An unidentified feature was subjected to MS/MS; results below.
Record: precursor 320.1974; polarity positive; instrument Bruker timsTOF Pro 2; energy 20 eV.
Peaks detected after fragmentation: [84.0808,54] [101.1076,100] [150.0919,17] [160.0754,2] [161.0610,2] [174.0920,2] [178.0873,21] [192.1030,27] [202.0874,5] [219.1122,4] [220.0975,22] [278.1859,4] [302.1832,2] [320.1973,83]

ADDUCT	[M+H]+
NEUTRAL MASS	319.1896
PRECURSOR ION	C17H26N3O3+
FRAGMENTS	220.0975 C12H14NO3+, 192.1030 C11H14NO2+, 178.0873 C10H12NO2+, 101.1076 C5H13N2+, 84.0808 C5H10N+
DIAGNOSTIC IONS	84.0808 = tetrahydropyridinium (piperidine type)
FORMULA	C17H25N3O3
RDBE	7
GROUPS	amide; methoxy; primary amine; benzene ring; piperidine
NAME	N-[1-(3-aminopiperidin-1-yl)-3-(3-methoxyphenyl)-1-oxopropan-2-yl]acetamide
SMILES	COc1cccc(CC(NC(C)=O)C(=O)N2CCCC(N)C2)c1
